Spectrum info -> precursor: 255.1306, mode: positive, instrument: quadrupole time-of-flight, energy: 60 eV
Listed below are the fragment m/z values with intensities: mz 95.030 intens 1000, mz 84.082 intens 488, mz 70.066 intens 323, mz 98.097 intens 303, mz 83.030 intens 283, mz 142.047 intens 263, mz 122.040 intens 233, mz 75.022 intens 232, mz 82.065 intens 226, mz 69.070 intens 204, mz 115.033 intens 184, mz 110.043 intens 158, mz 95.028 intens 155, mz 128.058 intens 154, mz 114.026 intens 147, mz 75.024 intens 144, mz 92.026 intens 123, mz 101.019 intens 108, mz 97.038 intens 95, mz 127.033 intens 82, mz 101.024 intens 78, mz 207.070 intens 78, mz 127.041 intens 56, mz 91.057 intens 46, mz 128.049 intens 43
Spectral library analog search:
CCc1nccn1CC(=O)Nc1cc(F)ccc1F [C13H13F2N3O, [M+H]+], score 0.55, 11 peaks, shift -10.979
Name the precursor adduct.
[M+H]+
So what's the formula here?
C13H16F2N2O
MS2 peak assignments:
142.047 C7H6F2N+, 122.040 C7H5FN+, 98.097 C6H12N+, 84.082 C5H10N+, 70.066 C4H8N+
m/z 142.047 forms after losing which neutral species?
C6H11NO
Class-specific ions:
70.066 = pyrrolinium (proline/pyrrolidine immonium)
Functional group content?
amide; primary amine; benzene ring; pyrrolidine; aryl fluoride
SMILES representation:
NCC1CCN(C(=O)Cc2cccc(F)c2F)C1
